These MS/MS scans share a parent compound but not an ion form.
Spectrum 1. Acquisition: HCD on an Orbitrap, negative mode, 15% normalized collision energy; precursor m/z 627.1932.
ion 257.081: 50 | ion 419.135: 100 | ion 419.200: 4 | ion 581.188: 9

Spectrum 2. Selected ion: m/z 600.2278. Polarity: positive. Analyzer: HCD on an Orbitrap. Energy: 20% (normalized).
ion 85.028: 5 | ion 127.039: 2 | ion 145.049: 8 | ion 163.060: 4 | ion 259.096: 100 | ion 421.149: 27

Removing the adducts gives 582.1950 from 627.1932 as [M+HCOO]-; 582.1940 from 600.2278 as [M+NH4]+.
Formula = C27H34O14
Fragments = from the [M+HCOO]- precursor, 581.188 C27H33O14-, 419.135 C21H23O9-, 257.081 C15H13O4-
Smiles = COc1cc(C=Cc2cc(O)cc(OC3OC(CO)C(O)C(O)C3O)c2)ccc1OC1OC(CO)C(O)C(O)C1O
Name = Gnetifolin K
